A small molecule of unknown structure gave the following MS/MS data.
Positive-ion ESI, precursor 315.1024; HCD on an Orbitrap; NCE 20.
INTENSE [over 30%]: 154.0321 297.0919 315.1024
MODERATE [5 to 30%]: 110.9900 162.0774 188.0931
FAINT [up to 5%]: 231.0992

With [M+H]+ as the ion type, we get M = 315.1024 - 1.0073 = 314.0951.
Accurate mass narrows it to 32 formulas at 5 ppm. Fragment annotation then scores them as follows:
C14H14N6OS +0.5 ppm, 100%
C11H15FN6O2S -3.2 ppm, 100%
C13H18N2O5S +4.7 ppm, 80%
Rather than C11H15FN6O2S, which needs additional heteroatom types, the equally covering C14H14N6OS is selected (+0.5 ppm, RDBE 11).
How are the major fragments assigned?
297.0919 C14H13N6S+, loss of water (H2O)
188.0931 C9H10N5+, loss of C5H5NOS
162.0774 C7H8N5+, loss of C7H7NOS
154.0321 C7H8NOS+, loss of C7H7N5
110.9900 C5H3OS+, loss of C9H12N6
Structural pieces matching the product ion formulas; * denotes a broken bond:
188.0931 *CCNc1ccc(-n2cccn2)nn1
162.0774 *Nc1ccc(-n2cccn2)nn1
154.0321 *CCNC(=O)c1cccs1
110.9900 *C(=O)c1cccs1
Answer: N-(2-((6-(1H-pyrazol-1-yl)pyridazin-3-yl)amino)ethyl)thiophene-2-carboxamide; C14H14N6OS; n1(-c2ccc(NCCNC(=O)c3cccs3)nn2)cccn1
